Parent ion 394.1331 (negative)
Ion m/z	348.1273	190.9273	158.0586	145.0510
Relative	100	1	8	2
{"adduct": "[M+HCOO]-", "neutral_mass": "349.1361", "formula": "C19H19N5S", "fragments": "348.1273 C19H18N5S-, 158.0586 C8H6N4-", "neutral_losses": "CH2O2 (formic acid from the adduct) to 348.1273", "smiles": "CN(C)C(CNc1ncnc2cnccc12)c1csc2ccccc12", "instrument": "Orbitrap ID-X", "collision_energy": "20% (normalized)"}
